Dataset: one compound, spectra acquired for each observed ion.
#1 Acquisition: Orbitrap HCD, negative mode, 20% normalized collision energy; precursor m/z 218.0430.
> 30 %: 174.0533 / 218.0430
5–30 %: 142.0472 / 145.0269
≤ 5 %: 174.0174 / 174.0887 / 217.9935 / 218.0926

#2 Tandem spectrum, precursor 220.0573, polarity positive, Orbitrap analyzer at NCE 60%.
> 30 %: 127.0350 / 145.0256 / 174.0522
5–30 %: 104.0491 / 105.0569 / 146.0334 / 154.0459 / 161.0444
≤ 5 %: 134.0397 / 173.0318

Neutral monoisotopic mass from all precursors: 219.0503 from 218.0430 as [M-H]-; 219.0500 from 220.0573 as [M+H]+.
{"formula": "C9H8F3NO2", "fragments": "from the [M-H]- precursor, 174.0533 C8H7F3N-, 145.0269 C7H4F3-, 142.0472 C7H6F2N-", "smiles": "O=C(O)CNc1cccc(C(F)(F)F)c1"}
